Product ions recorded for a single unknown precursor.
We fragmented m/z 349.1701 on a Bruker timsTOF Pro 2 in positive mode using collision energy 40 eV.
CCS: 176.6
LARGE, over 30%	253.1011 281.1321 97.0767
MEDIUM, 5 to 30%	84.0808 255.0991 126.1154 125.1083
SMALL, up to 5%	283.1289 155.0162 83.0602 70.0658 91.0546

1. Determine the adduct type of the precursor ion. [M+H]+
2. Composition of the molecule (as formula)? C17H24N4O2S
3. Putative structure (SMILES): c1cncn1CCCN1CCN(S(=O)(=O)c2ccc(C)cc2)CC1
